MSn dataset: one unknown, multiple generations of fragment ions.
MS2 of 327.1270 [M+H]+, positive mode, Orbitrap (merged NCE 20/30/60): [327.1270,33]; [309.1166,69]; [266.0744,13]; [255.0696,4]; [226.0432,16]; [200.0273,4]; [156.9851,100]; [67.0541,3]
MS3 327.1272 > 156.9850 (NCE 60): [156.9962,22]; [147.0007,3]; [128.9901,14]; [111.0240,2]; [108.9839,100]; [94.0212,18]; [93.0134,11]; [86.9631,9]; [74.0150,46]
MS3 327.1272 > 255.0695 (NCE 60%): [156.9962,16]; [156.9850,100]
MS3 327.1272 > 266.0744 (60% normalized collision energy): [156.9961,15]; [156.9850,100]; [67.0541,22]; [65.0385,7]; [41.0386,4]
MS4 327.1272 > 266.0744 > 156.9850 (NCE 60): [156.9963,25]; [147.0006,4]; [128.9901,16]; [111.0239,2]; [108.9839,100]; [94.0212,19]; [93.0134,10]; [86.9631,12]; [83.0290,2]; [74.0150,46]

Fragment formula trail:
C16H21ClFN2O2+ -(C9H18N2O)-> C7H3ClFO+
C16H21ClFN2O2+ -(C4H8O)-> C12H13ClFN2O+
C16H21ClFN2O2+ -(C2H7NO)-> C14H14ClFNO+ -(C7H11N)-> C7H3ClFO+
1. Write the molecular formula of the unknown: C16H20ClFN2O2
2. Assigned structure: O=C(c1c(F)cccc1Cl)N1CCN(CC(O)C2CC2)CC1
